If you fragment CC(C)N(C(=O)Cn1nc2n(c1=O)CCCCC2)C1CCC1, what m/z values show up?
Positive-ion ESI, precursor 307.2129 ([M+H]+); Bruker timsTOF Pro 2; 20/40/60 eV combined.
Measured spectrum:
69.0701 (21), 96.0814 (236), 154.0979 (25), 166.0983 (999), 193.1089 (98), 194.0928 (46), 253.1662 (233), 265.1661 (133), 307.2131 (447)
Collision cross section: 176.1
